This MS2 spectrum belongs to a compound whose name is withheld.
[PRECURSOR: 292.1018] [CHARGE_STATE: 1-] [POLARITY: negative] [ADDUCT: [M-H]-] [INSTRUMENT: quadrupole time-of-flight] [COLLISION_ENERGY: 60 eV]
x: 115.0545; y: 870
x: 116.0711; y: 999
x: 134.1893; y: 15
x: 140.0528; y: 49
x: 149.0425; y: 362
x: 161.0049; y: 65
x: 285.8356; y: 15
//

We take [M-H]-, so the intact neutral weighs 292.1018 + 1.0073 = 293.1091 Da.
26 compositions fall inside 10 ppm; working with C15H19NO3S (+1.7 ppm; RDBE 7).
Fragment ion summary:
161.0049 C9H5OS-, loss of C6H13NO2
149.0425 C9H9S-, loss of C6H9NO3
140.0528 C7H10NS-, loss of C8H8O3
116.0711 C5H10NO2-, loss of C10H8OS
115.0545 C9H7-, loss of C6H11NO3S
Structural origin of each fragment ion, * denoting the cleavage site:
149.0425 *C1SCCc2ccccc21
116.0711 *N(CC)CCC(=O)O
Spectrum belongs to 3-[1-(3,4-dihydro-1H-2-benzothiopyran-1-yl)-N-ethylformamido]propanoic acid (C15H19NO3S); structure given as CCN(CCC(=O)O)C(=O)C1SCCc2ccccc21.
